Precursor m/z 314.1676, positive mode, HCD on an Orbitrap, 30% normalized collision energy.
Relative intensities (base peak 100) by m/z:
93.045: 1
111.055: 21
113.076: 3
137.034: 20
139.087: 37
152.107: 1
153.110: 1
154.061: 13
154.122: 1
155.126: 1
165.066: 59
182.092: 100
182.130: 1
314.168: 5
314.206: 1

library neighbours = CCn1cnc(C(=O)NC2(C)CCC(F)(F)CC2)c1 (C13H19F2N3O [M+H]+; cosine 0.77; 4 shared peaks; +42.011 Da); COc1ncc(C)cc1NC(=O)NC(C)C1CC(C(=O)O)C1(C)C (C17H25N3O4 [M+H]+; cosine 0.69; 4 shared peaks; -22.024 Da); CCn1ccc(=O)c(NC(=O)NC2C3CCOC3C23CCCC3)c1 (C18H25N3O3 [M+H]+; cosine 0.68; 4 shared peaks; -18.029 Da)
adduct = [M+H]+
candidate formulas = C15H21F2N3O2 (+0.4 ppm), C12H28ClN3O2S (+4.0 ppm), C11H28N3O3PS (+4.5 ppm); 15 CHNOPSFCl formulas within 5 ppm
formula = C15H21F2N3O2
fragments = 182.092 C8H12N3O2+; 165.066 C8H9N2O2+; 139.087 C7H11N2O+; 137.034 C6H5N2O2+; 111.055 C5H7N2O+
smiles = CCOc1cccc(NC(=O)NC2(C)CCC(F)(F)CC2)n1
